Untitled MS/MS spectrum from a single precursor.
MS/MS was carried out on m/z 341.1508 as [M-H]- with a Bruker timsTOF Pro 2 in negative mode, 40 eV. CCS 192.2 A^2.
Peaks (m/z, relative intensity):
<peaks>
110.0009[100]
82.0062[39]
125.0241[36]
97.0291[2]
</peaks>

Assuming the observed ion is [M-H]-, M is 341.1508 + 1.0073 = 342.1581 Da.
Elemental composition C19H22N2O4 (+0.3 ppm, RDBE 10), picked from 58 formulas within 10 ppm.
Reading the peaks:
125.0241 C6H5O3-, loss of C13H16N2O
110.0009 C5H2O3-, loss of C14H19N2O
82.0062 C4H2O2-, loss of C15H19N2O2
Substructures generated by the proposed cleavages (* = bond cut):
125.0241 *c1cc(=O)c(OC)co1
110.0009 *Oc1coc(*)cc1=O
Taken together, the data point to N-(1-benzyl-4-methylpyrrolidin-3-yl)-5-methoxy-4-oxo-4H-pyran-2-carboxamide (C19H22N2O4; COc1coc(C(=O)NC2CN(Cc3ccccc3)CC2C)cc1=O).
